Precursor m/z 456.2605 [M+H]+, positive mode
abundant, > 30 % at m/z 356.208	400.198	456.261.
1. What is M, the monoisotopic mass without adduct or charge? 455.2533
2. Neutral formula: C24H33N5O4
3. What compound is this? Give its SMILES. Cc1cc(N2CCN(C3CC(C(=O)O)N(C(=O)OC(C)(C)C)C3)CC2)n(-c2ccccc2)n1
4. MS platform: Orbitrap ID-X
5. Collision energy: NCE 20%
